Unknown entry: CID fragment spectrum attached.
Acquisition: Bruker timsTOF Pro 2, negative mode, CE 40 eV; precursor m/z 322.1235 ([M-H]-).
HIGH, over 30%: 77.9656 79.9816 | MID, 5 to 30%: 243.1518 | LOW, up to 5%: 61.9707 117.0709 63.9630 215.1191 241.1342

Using [M-H]-, the arithmetic 322.1235 + 1.0073 gives 323.1308 Da for M.
My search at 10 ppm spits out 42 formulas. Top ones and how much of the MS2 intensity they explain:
C15H21N3O3S +1.3 ppm, 100%
C12H22FN3O4S -2.3 ppm, 100%
C13H26NO4PS -3.8 ppm, 100%
C9H22N7O2PS +4.5 ppm, 100%
Tie-break: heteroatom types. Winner C15H21N3O3S (+1.3 ppm, RDBE 7); runner-up C12H22FN3O4S needs more element kinds.
Main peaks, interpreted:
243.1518 C15H19N2O-, loss of HNO2S
117.0709 C9H9-, loss of C6H11N3O3S
79.9816 H2NO2S-, loss of C15H18N2O
77.9656 NO2S-, loss of C15H20N2O
61.9707 NOS-, loss of C15H20N2O2
Observed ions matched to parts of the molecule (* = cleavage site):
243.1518 *N1CCCC1C(=O)NCC1(c2ccccc2)CC1
117.0709 *C1(c2ccccc2)CC1
79.9816 *S(N)(=O)=O
77.9656 *S(N)(=O)=O
Annotation: NS(=O)(=O)N1CCCC1C(=O)NCC1(c2ccccc2)CC1, C15H21N3O3S
